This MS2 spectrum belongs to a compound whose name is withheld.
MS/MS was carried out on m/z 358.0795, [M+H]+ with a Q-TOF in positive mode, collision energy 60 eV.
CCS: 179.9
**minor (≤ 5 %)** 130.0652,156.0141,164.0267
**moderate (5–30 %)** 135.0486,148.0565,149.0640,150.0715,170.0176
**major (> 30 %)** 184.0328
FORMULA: C15H17ClFN3O2S
SMILES: CC(C)n1cnc(S(=O)(=O)N2CCCc3c(Cl)ccc(F)c32)c1
